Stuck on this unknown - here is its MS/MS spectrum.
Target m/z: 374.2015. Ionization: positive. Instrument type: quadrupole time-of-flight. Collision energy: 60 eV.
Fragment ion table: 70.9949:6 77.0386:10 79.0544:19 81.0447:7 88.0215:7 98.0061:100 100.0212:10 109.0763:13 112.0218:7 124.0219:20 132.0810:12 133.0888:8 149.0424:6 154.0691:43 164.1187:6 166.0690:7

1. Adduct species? [M+H]+
2. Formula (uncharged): C19H27N5OS
3. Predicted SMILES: CCn1cc(C2NC(=O)CCC2NCc2cnc(C3CCCC3)s2)cn1
